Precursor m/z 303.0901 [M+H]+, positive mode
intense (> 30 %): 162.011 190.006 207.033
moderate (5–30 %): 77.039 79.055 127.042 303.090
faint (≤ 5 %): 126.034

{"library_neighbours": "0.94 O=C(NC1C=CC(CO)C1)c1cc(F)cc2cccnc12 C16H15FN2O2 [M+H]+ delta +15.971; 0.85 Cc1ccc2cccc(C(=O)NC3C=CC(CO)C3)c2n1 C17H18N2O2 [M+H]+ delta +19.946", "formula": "C16H15ClN2O2", "fragments": "207.033 C10H8ClN2O+, 190.006 C10H5ClNO+, 162.011 C9H5ClN+", "smiles": "O=C(NC1C=CC(CO)C1)c1cc(Cl)cc2cccnc12", "instrument": "Bruker timsTOF Pro 2", "collision_energy": "stepped 20/40/60 eV", "ccs": "167.4"}
